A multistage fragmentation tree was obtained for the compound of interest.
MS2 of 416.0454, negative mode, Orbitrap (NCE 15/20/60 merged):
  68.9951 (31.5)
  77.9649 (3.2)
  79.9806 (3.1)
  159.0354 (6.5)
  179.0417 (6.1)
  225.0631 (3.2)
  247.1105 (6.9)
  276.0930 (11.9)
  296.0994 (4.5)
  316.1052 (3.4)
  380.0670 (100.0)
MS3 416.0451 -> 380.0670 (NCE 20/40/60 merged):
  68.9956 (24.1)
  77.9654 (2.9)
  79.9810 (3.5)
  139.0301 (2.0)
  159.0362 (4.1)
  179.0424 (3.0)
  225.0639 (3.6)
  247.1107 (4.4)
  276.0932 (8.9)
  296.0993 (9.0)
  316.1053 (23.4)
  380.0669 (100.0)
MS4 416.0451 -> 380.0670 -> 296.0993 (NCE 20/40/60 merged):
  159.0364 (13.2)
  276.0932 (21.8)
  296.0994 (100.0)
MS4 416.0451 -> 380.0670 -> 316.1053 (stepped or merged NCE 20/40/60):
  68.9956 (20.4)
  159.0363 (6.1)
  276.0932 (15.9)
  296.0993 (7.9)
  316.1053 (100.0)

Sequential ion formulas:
C17H14ClF3N3O2S- -(ClH)-> C17H13F3N3O2S-
Adduct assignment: [M+Cl]-
Q: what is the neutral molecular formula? C17H14F3N3O2S
Which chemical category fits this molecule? Organoheterocyclic compounds > Azoles > Pyrazoles
Name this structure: celecoxib
Structure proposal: Cc1ccc(-c2cc(C(F)(F)F)nn2-c2ccc(S(N)(=O)=O)cc2)cc1
